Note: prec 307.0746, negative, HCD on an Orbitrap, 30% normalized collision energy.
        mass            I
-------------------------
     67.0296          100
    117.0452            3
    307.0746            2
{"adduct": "[M-H]-", "neutral_mass": "308.0829", "candidate_formulas": "C9H14ClF5N4 (-2.7 ppm), C17H13ClN4 (-3.2 ppm), C14H13FN2O5 (+3.3 ppm); 32 CHNOPSFCl formulas within 5 ppm", "formula": "C17H13ClN4", "class": "Organoheterocyclic compounds / Benzimidazoles", "smiles": "Clc1cccc(C(c2ccc3nc[nH]c3c2)n2ccnc2)c1", "name": "Liarozole"}
